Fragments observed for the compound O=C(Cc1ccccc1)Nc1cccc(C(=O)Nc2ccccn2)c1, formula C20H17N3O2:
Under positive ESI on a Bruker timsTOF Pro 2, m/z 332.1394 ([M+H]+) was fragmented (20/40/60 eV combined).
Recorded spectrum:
91.0547 | 22%
96.0449 | 18%
165.0709 | 16%
182.0975 | 17%
184.0767 | 12%
238.0874 | 46%
332.1402 | 100%
